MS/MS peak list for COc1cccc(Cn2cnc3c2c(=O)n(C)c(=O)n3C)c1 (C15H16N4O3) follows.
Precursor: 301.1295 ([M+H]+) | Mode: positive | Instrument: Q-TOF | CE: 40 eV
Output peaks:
77.039  0.06 "C6H5+"; 91.055  0.22 "C7H7+"; 121.065  1.00 "C8H9O+"
CCS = 170.8
